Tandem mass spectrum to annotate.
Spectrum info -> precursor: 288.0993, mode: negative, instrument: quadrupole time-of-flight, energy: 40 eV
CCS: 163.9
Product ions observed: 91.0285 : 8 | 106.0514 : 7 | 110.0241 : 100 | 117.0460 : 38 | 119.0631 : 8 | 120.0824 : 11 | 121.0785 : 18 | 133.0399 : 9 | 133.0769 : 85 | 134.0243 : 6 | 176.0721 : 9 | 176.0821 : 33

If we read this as [M-H]-, the neutral should be 288.0993 + 1.0073 = 289.1066 Da.
The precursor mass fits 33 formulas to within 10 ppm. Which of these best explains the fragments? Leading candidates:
C14H15N3O4 +1.1 ppm, 100%
C11H16FN3O5 -2.8 ppm, 100%
C9H16ClN7O2 +4.1 ppm, 98%
C8H16N7O3P +4.7 ppm, 100%
C12H12FN7O -7.5 ppm, 96%
Candidate C14H15N3O4 preferred (+1.1 ppm, RDBE 9); candidates such as C11H16FN3O5 achieve the same coverage only with more heteroatom kinds.
Peak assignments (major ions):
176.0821 C9H10N3O-, loss of C5H4O3
133.0769 C8H9N2-, loss of C6H5NO4
121.0785 C7H9N2-, loss of C7H5NO4
117.0460 C7H5N2-, loss of C7H9NO4
110.0241 C5H4NO2-, loss of C9H10N2O2
The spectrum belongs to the C14H15N3O4 compound O=C(O)c1cn[nH]c1C1CCCCN1C(=O)c1ccoc1.
